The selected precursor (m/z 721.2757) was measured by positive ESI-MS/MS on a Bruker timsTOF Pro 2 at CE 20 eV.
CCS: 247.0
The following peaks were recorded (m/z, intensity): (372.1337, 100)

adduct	[2M+Na]+
formula	C17H20FN3O4
precursor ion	C34H40F2N6NaO8+
